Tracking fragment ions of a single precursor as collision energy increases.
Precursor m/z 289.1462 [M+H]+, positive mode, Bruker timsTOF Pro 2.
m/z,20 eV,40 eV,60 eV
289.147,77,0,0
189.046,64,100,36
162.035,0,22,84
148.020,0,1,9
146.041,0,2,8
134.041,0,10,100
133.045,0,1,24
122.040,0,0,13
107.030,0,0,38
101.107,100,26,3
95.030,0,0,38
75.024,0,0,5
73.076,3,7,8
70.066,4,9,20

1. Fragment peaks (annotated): 189.046 C10H6FN2O+; 101.107 C5H13N2+; 95.030 C6H4F+; 70.066 C4H8N+
2. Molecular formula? C15H17FN4O
3. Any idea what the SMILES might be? CN(C(=O)c1c[nH]nc1-c1ccc(F)cc1)C1CCNC1
